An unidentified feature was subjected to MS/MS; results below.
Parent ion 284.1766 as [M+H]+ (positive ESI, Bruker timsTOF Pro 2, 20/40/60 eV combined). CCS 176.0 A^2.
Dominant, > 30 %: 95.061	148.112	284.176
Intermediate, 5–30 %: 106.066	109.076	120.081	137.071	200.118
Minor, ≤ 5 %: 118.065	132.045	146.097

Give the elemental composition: C17H21N3O. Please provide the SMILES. CC1CCc2ccccc2N1C(=O)CCc1cnn(C)c1.
